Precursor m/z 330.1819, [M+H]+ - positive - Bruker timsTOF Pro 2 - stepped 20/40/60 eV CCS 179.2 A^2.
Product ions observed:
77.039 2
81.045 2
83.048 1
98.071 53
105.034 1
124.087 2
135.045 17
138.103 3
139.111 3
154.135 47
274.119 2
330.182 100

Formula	C18H23N3O3
Smiles	Cn1nc(C(C)(C)C)cc1NC(=O)CCc1ccc2c(c1)OCO2
